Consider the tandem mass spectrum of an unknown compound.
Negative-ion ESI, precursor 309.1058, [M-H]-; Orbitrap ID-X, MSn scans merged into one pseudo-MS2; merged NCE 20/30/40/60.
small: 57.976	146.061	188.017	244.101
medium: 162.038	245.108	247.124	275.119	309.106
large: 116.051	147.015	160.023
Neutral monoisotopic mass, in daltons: 310.1140. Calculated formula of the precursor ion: C18H17N2OS-. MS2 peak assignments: 188.017 C10H6NOS-, 162.038 C9H8NS-, 160.023 C9H6NS-, 147.015 C8H5NS-, 146.061 C9H8NO-, 116.051 C8H6N-, 57.976 CNS-. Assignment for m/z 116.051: C8H6N-. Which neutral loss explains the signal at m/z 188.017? C8H11N. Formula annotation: C18H18N2OS. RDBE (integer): 11. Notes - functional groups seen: amide, thioether, benzene ring, indole. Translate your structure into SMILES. Cc1cc(C)cc(NC(=O)CSc2c[nH]c3ccccc23)c1.
